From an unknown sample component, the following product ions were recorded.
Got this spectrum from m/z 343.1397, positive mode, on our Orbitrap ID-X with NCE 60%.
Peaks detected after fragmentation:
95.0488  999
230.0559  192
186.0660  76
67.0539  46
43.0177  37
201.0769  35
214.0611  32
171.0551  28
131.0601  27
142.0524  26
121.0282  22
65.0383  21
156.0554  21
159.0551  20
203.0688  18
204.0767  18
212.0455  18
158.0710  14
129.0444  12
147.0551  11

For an [M+NH4]+ ion, the uncharged species has mass 343.1397 - 18.0338 = 325.1059 Da.
Entry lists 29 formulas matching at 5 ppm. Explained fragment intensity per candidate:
C15H17F2N3OS -0.5 ppm, 94%
C17H15N3O4 -1.2 ppm, 100%
C10H15N9O2S -3.3 ppm, 100%
C10H12FN9O3 +3.6 ppm, 97%
Coverage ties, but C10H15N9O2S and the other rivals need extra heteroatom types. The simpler C17H15N3O4 is right (-1.2 ppm; RDBE 12).
Consistent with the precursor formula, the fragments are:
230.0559 C11H8N3O3+, loss of C6H11NO
214.0611 C11H8N3O2+, loss of C6H11NO2
186.0660 C10H8N3O+, loss of C7H11NO3
95.0488 C6H7O+, loss of C11H12N4O3
67.0539 C5H7+, loss of C12H12N4O4
43.0177 C2H3O+, loss of C15H16N4O3
Pretty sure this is c1ccc(NC(=O)Cc2ccc(C)o2)cc1-n1ccc(C(=O)O)n1 - formula checks out as C17H15N3O4.
